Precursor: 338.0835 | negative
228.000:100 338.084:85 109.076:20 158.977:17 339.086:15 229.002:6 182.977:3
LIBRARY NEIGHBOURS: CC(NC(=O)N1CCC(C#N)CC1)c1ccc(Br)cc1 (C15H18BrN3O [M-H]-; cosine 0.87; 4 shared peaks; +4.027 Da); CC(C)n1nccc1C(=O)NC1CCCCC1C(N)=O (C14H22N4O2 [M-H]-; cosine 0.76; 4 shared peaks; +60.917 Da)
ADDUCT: [M-H]-
NEUTRAL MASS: 339.0905
FORMULA: C16H19Cl2N3O
SMILES: C1(C#N)CCN(C(=O)NCCCc2ccc(Cl)c(Cl)c2)CC1
INSTRUMENT: Bruker timsTOF Pro 2
COLLISION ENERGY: 20 eV
CCS: 184.2
